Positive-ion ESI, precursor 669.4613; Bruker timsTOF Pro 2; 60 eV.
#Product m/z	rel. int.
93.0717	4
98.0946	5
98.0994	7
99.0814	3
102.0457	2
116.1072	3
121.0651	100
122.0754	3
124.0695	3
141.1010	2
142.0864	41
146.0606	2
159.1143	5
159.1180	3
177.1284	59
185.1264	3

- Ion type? [2M+H]+
- Monoisotopic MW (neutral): 334.2256
- What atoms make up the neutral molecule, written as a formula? C19H30N2O3
- Assigned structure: CC(C)COc1ccc(C(C)NC(=O)N2CCC(C(C)O)C2)cc1
- Identified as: 3-(1-hydroxyethyl)-N-{1-[4-(2-methylpropoxy)phenyl]ethyl}pyrrolidine-1-carboxamide
